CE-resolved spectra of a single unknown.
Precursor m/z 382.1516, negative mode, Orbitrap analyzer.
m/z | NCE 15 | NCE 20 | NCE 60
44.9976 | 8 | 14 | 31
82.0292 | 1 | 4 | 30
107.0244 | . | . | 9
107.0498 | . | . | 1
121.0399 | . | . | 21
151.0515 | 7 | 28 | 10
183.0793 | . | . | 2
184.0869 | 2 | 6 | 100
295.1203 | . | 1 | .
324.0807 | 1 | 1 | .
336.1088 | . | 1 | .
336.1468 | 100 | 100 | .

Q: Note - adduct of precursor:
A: [M+HCOO]-
Q: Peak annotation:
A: 336.1468 C18H18N5O2-; 151.0515 C7H7N2O2-; 82.0292 C4H4NO-
Q: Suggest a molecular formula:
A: C18H19N5O2
Q: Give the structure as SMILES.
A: Cc1oncc1C(=O)NCCn1nc(-c2ccccn2)cc1C1CC1
